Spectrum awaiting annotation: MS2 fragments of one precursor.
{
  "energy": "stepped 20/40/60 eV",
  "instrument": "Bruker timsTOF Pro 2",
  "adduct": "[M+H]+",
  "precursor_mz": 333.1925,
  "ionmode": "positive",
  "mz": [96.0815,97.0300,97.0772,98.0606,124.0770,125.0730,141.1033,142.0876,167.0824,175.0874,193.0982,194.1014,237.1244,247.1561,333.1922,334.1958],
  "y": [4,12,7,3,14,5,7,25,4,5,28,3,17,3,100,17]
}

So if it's [M+H]+, the molecule itself is 333.1925 - 1.0073 = 332.1852 Da.
10 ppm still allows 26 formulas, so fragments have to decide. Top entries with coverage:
C17H24N4O3 +1.2 ppm, 87%
C11H25N8O2P +4.3 ppm, 87%
C10H21FN10O2 +5.8 ppm, 86%
Result: C17H24N4O3 (+1.2 ppm, RDBE 8). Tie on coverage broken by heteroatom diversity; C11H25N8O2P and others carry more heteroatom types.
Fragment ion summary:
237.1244 C12H17N2O3+, loss of C5H8N2
193.0982 C10H13N2O2+, loss of C7H12N2O
142.0876 C7H12NO2+, loss of C10H13N3O
124.0770 C7H10NO+, loss of C10H15N3O2
97.0300 C5H5O2+, loss of C12H20N4O
The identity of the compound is CCn1ccnc1C1OCCC1C(=O)N1CC(N2CCCC2=O)C1, formula C17H24N4O3.
